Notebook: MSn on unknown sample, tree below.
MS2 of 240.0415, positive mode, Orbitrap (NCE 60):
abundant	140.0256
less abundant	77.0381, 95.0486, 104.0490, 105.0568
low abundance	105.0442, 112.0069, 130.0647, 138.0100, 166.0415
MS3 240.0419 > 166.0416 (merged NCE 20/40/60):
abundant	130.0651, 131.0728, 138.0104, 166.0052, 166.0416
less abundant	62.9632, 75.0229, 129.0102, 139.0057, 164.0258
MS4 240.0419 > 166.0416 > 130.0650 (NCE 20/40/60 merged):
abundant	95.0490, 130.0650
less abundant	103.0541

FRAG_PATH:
C11H11ClNO3+ -(C2H2O3)-> C9H9ClN+ -(ClH)-> C9H8N+
{"adduct": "[M+H]+", "formula": "C11H10ClNO3", "smiles": "O=C(O)C1CC(=O)N(c2ccccc2Cl)C1"}
